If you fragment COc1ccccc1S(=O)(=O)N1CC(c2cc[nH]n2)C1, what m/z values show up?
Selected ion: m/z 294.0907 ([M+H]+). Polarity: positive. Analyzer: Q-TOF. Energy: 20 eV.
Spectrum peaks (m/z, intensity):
77.0397[8] = C6H5+|79.0552[7] = C6H7+|95.0610[41] = C5H7N2+|106.0533[5] = C6H6N2+|107.0610[100] = C6H7N2+
123.0448[10]|123.0796[12]|155.0170[3] = C7H7O2S+|171.0117[95] = C7H7O3S+|186.0340[8] = C6H8N3O2S+
200.0384[8] = C8H10NO3S+|294.0913[50] = C13H16N3O3S+
